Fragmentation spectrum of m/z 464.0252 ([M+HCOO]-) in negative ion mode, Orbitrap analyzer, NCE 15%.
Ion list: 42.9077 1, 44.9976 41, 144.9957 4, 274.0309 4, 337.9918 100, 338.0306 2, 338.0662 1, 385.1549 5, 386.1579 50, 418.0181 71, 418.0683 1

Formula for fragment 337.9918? C11H13ClNO5S2-
Identify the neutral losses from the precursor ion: CH2O2 (formic acid from the adduct) to 418.0181
Write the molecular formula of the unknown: C16H18ClNO6S2
Groups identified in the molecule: sulfone; methoxy; sulfonamide; benzene ring; pyrrolidine; furan; aryl chloride
Molecule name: 1-((3-chloro-4-methoxyphenyl)sulfonyl)-3-((furan-2-ylmethyl)sulfonyl)pyrrolidine
Report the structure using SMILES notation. o1cccc1CS(=O)(=O)C1CCN(S(=O)(=O)c2ccc(OC)c(Cl)c2)C1
